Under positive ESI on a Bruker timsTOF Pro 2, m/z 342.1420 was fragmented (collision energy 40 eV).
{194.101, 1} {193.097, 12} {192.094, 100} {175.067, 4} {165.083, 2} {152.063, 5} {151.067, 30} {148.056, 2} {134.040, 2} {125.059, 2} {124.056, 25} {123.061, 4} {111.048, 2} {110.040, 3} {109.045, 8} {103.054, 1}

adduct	[M+H]+
formula	C19H17F2N3O
groups	amide, benzene ring, pyrazole, aryl fluoride
smiles	C(Cc1ccc(F)cc1)C(=O)Nc1cc(C)nn1-c1ccc(F)cc1
